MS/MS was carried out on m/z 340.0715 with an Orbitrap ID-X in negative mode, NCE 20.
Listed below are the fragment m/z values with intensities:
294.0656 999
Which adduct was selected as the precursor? [M+HCOO]-. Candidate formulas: C14H9F4N3 (+0.1 ppm), C12H6FN9 (+0.9 ppm), C8H11F2N5O5 (+1.6 ppm), C10H17NO7S (+2.5 ppm), C12H14N3O4P (+3.7 ppm); 20 CHNOPSFCl formulas within 5 ppm. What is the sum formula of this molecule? C14H9F4N3. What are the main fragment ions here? 294.0656 C14H8F4N3-. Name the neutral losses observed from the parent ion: CH2O2 (formic acid from the adduct) to 294.0656. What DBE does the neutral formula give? 10. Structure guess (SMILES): N#Cc1ccc(NCc2cc(F)cc(C(F)(F)F)c2)cn1.
